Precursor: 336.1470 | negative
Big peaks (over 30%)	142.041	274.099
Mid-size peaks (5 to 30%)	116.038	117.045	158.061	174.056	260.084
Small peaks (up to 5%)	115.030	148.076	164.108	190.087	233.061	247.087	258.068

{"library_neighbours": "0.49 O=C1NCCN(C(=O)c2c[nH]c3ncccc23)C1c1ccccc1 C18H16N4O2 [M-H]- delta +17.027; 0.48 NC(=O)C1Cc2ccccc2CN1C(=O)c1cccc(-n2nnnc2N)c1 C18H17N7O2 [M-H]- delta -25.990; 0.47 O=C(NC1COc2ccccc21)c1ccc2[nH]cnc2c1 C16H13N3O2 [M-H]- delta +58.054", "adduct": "[M-H]-", "formula": "C18H19N5O2", "groups": "amide; phenol; benzene ring", "smiles": "CC(C)(C)c1ccc(O)c(NC(=O)c2cccc(-n3cnnn3)c2)c1", "instrument": "Bruker timsTOF Pro 2", "collision_energy": "60 eV", "ccs": "189.0"}
